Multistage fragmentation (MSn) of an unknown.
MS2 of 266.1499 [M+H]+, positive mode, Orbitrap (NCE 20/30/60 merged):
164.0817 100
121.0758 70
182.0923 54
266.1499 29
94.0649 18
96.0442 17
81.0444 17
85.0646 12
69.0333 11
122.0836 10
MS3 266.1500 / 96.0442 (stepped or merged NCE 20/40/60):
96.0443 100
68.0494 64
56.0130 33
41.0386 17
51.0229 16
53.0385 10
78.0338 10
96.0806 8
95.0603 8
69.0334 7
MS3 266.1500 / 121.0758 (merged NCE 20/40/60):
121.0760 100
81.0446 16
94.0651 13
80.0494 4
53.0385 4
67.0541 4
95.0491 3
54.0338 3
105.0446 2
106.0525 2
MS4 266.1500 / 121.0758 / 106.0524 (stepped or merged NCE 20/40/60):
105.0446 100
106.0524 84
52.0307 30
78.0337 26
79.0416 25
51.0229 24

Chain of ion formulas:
C13H20N3O3+, minus C8H14N2O2 gives C5H6NO+
C13H20N3O3+, minus C6H11NO3 gives C7H9N2+, minus CH3 gives C6H6N2+
- MolecularFormula: C13H19N3O3
- Propose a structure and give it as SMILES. O=C(NOC1CCCCO1)C1CCCn2nccc21
